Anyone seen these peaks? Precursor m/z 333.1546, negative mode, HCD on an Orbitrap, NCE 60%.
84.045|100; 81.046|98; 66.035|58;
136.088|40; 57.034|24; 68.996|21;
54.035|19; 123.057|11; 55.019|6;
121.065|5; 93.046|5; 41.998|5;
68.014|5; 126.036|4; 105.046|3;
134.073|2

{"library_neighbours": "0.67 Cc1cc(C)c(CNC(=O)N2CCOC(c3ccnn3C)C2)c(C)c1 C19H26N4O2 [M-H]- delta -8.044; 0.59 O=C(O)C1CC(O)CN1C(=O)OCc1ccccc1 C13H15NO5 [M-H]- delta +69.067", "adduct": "[M-H]-", "candidate_formulas": "C14H21F3N4O2 (+0.6 ppm), C19H24ClFN2 (+2.0 ppm), C13H25F3O6 (+4.6 ppm); 19 CHNOPSFCl formulas within 5 ppm", "formula": "C14H21F3N4O2", "fragments": "136.088 C7H10N3-, 84.045 C4H6NO-, 81.046 C4H5N2-, 66.035 C4H4N-, 57.034 C3H5O-", "diagnostic_ions": "41.998 = cyanate", "smiles": "CC(C)C(NC(=O)N1CCOC(c2ccnn2C)C1)C(F)(F)F"}
